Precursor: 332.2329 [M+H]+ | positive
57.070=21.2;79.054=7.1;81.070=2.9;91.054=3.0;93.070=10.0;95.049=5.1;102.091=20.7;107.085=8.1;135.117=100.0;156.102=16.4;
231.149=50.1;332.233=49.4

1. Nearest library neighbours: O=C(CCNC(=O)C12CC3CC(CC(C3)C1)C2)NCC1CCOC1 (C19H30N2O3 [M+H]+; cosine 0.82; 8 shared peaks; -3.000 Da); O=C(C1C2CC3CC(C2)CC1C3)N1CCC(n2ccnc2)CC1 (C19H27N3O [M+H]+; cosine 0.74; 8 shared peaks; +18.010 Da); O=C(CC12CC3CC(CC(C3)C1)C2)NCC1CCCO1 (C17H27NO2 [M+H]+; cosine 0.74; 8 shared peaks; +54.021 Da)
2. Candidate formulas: C9H27F2N9O2 (+0.1 ppm), C19H29N3O2 (-1.1 ppm), C14H29F4N3O (+2.9 ppm); 7 CHNOPSFCl formulas within 5 ppm
3. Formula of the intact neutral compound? C19H29N3O2
4. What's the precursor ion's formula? C19H30N3O2+
5. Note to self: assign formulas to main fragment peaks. 231.149 C14H19N2O+, 135.117 C10H15+, 57.070 C4H9+
6. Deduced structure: C(C)(C)(C)C(=O)NCCc1nc(C23CC4CC(CC(C4)C2)C3)no1
7. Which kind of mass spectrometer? Orbitrap ID-X, MSn scans merged into one pseudo-MS2
8. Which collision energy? NCE 20/30/40/60 merged
